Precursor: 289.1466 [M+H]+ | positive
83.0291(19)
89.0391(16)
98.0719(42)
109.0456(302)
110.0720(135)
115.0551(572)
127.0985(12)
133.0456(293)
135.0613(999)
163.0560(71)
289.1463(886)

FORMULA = C15H17FN4O
FRAGMENTS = 163.0560 C10H8FO+, 135.0613 C9H8F+, 133.0456 C9H6F+, 109.0456 C7H6F+, 98.0719 C4H8N3+
DIAGNOSTIC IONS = 109.0456 = fluorobenzyl
GROUPS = amide; benzene ring; aryl fluoride
SMILES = Cc1nnc(CNC(=O)C2(c3ccccc3F)CC2)n1C
INSTRUMENT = Bruker timsTOF Pro 2
COLLISION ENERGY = stepped 20/40/60 eV
CCS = 167.4
